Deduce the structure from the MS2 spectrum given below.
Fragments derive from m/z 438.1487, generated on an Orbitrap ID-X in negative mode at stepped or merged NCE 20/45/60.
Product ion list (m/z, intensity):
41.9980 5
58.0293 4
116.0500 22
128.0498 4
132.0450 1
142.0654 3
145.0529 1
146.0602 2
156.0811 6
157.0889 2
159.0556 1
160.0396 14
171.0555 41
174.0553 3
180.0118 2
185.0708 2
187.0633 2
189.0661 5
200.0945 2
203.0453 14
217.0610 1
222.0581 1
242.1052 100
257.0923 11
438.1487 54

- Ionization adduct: [M-H]-
- What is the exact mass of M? 439.1566
- formula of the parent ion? C23H24N3O4S-
- Base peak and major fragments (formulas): 242.1052 C14H14N2O2-, 116.0500 C8H6N-, 58.0293 C2H4NO-, 41.9980 CNO-
- What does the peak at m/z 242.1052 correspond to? C14H14N2O2-
- For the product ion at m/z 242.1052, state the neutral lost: C9H10NO2S
- What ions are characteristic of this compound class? 41.9980 = cyanate
- What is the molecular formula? C23H25N3O4S
- What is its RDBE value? 13
- Present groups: amide; aniline nitrogen; sulfonamide; benzene ring
- Substance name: N-{3-ETHYL-4-[4-METHYL-3-(1,2,3,4-TETRAHYDROQUINOLINE-1-SULFONYL)PHENYL]-1,2-OXAZOL-5-YL}ACETAMIDE
- Connectivity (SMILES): CCc1noc(NC(C)=O)c1-c1ccc(C)c(S(=O)(=O)N2CCCc3ccccc32)c1
